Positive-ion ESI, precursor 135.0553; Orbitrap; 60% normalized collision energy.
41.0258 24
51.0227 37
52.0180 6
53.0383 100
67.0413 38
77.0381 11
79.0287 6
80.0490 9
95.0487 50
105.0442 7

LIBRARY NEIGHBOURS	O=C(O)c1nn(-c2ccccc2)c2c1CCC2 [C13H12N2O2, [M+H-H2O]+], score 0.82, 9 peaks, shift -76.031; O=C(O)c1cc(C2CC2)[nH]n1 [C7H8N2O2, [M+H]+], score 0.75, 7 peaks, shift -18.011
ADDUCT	[M+H-H2O]+
FORMULA	C7H8N2O2
FRAGMENTS	105.0442 C6H5N2+; 79.0287 C4H3N2+
NEUTRAL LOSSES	CH2O (formaldehyde) to 105.0442
GROUPS	carboxylic acid; pyrazole
SMILES	O=C(O)c1n[nH]c2c1CCC2
